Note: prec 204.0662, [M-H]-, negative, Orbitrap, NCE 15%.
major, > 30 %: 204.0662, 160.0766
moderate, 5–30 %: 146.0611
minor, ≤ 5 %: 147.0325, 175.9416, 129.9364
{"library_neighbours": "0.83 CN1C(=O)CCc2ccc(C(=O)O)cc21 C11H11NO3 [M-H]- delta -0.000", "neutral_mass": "205.0739", "candidate_formulas": "C11H11NO3 (-2.0 ppm), C6H12ClN5O (+2.1 ppm), C5H12N5O2P (+3.0 ppm), C6H11F4NO2 (+4.3 ppm); 5 CHNOPSFCl formulas within 5 ppm", "formula": "C11H11NO3", "fragments": "160.0766 C10H10NO-, 146.0611 C9H8NO-", "smiles": "COc1ccc2c(ccn2CC(=O)O)c1"}
